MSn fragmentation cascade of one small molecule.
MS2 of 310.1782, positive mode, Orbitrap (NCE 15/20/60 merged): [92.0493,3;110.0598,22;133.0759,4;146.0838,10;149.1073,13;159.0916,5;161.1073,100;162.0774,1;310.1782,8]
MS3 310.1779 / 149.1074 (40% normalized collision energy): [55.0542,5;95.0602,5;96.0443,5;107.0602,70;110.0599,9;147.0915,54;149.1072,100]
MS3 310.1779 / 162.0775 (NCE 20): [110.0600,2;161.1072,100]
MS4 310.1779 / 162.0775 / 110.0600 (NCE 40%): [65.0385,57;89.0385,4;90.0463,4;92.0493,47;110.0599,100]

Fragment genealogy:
C16H20N7+, minus C7H7N5 gives C9H13N2+
C16H20N7+, minus C9H12N2 gives C7H8N5+
ADDUCT: [M+H]+
FORMULA: C16H19N7
SMILES: C(Nc1ncnc2c1ncn2C)c1cccnc1N1CCCC1
